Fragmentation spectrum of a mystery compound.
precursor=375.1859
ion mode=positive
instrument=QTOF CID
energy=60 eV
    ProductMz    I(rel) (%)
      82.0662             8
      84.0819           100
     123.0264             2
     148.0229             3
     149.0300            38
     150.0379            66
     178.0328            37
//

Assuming [M+H]+, subtracting the adduct gives 375.1859 - 1.0073 = 374.1786 Da for the neutral.
10 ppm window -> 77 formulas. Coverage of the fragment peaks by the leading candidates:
C12H26N10S2 +0.8 ppm, 100%
C13H25F3N4O5 +2.5 ppm, 100%
C19H26N4O2S +2.6 ppm, 100%
C14H27ClN8S +4.9 ppm, 100%
C21H24F2N2O2 -5.2 ppm, 100%
Tie-break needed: C19H26N4O2S = C12H26N10S2 on fragment coverage. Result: C19H26N4O2S (+2.6 ppm, RDBE 9).
The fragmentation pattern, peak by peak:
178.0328 C9H8NOS+, loss of C10H19N3O
150.0379 C8H8NS+, loss of C11H19N3O2
149.0300 C8H7NS+, loss of C11H20N3O2
84.0819 C5H10N+, loss of C14H17N3O2S
82.0662 C5H8N+, loss of C14H19N3O2S
Putative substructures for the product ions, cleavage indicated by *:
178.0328 *Cc1ccc2c(c1)sc(=O)n2C
84.0819 *C1CCCN1C
82.0662 *C1CCCN1C
The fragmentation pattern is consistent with CN1CCCC1C(=O)N1CCN(Cc2ccc3c(c2)sc(=O)n3C)CC1, formula C19H26N4O2S.
